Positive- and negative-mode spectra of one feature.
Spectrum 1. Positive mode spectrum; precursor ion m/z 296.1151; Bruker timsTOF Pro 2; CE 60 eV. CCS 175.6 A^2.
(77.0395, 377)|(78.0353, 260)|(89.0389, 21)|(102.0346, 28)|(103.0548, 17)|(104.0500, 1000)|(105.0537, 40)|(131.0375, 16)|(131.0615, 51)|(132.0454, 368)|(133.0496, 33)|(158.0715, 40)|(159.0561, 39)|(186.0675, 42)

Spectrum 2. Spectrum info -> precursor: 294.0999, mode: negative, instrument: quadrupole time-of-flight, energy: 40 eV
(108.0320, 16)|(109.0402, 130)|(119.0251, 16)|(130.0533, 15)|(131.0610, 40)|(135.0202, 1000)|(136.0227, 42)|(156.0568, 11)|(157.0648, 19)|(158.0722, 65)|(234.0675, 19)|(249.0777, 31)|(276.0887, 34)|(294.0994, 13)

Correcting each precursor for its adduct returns 295.1078 from 296.1151 as [M+H]+; 295.1072 from 294.0999 as [M-H]-.
- Formula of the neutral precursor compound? C15H13N5O2
- Note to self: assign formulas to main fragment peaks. from the [M-H]- precursor, 276.0887 C15H10N5O-; 249.0777 C14H9N4O-; 158.0722 C9H8N3-; 135.0202 C6H3N2O2-; 109.0402 C5H5N2O-
- Structure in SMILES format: Cc1cc(-n2cncn2)ccc1C(=O)Nc1cnccc1O
